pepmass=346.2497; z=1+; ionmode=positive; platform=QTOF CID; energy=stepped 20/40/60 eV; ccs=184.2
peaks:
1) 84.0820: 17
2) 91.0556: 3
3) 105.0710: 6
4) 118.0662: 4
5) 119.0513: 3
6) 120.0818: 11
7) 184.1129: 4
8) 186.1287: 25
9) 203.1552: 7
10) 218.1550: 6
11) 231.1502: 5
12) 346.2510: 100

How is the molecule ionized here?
[M+H]+
Molecular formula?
C20H31N3O2
Q: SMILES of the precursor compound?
CC1CN(Cc2ccccc2CNC(=O)C2(N)CCCC2)CC(C)O1
